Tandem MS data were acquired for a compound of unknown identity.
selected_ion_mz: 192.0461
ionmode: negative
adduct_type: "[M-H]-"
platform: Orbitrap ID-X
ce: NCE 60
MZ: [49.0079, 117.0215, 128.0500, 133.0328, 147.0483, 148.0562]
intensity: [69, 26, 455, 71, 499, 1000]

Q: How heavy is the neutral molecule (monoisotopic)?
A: 193.0539
Q: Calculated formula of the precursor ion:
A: C10H7FNO2-
Q: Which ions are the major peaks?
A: 148.0562 C9H7FN-; 147.0483 C9H6FN-; 133.0328 C8H4FN-; 128.0500 C9H6N-
Q: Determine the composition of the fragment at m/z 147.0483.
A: C9H6FN-
Q: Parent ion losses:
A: CO2 (carbon dioxide) to 148.0562
Q: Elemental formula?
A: C10H8FNO2
Q: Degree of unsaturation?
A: 7
Q: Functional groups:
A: carboxylic acid; benzene ring; indole; aryl fluoride
Q: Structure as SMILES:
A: Cc1cc(F)cc2[nH]c(C(=O)O)cc12
